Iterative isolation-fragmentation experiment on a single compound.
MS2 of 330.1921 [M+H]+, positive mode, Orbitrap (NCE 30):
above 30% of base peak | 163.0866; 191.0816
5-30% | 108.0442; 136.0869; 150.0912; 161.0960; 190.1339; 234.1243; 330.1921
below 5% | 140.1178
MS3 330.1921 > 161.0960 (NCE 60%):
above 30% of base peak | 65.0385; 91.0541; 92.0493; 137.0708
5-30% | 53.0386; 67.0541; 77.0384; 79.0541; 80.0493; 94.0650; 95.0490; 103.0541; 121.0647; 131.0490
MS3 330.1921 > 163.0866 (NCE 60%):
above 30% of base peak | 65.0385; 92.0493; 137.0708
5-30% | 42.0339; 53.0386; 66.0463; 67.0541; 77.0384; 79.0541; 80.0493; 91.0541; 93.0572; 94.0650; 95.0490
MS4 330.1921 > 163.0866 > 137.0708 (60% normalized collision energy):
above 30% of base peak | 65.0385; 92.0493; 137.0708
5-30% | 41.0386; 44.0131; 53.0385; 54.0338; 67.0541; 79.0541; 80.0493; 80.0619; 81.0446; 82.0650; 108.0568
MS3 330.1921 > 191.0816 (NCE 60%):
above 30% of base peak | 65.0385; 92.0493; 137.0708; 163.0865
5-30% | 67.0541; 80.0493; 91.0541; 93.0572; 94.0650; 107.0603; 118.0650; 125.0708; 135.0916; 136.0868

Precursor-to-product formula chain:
C17H24N5O2+ -(C8H13N3O)-> C9H11N2O+ -(C2H2)-> C7H9N2O+
C17H24N5O2+ -(C7H13N3)-> C10H11N2O2+
1. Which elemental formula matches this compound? C17H23N5O2
2. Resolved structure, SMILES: C1Cc2cc(=O)n(C(C)C(=O)NCCn3nc(C)cc3C)nc2C1
